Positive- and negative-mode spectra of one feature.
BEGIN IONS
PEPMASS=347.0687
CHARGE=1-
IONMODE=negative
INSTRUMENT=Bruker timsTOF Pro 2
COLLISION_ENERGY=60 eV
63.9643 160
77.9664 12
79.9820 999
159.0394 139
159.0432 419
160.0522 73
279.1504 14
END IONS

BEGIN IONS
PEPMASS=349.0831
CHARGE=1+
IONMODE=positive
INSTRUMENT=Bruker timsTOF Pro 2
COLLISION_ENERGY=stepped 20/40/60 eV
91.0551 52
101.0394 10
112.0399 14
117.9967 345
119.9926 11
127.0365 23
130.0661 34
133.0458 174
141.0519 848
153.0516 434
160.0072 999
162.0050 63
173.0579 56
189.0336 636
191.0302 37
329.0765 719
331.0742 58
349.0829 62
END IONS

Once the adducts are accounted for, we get 348.0760 from 347.0687 as [M-H]-, 348.0758 from 349.0831 as [M+H]+.
{"formula": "C14H15F3N2O3S", "fragments": "from the [M+H]+ precursor, 331.0742 C14H14F3N2O2S+; 329.0765 C14H15F2N2O3S+; 173.0579 C9H8F3+; 160.0072 C5H6NO3S+", "smiles": "Cc1noc(C)c1S(=O)(=O)NCCc1ccc(C(F)(F)F)cc1"}
